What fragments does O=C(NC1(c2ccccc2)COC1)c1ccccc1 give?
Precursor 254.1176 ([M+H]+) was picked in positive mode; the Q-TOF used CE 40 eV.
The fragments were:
m/z = 77.040, rel = 91
m/z = 79.056, rel = 12
m/z = 91.055, rel = 4
m/z = 103.055, rel = 17
m/z = 104.051, rel = 21
m/z = 105.035, rel = 100
m/z = 105.071, rel = 21
m/z = 115.055, rel = 15
m/z = 122.061, rel = 5
CCS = 156.7
